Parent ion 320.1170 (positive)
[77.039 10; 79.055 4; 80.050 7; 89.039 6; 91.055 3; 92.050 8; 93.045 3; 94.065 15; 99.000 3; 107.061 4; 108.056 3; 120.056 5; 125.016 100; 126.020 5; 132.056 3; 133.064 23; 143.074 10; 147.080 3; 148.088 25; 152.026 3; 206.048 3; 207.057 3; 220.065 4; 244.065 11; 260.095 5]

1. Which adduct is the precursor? [M+H]+
2. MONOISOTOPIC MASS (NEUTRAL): 319.1088
3. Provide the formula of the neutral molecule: C16H18ClN3O2
4. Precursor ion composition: C16H19ClN3O2+
5. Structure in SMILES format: COC(=O)C1CCc2nnc(Cc3ccc(Cl)cc3)n2CC1
6. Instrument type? Bruker timsTOF Pro 2
7. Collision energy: 60 eV
8. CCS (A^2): 175.6
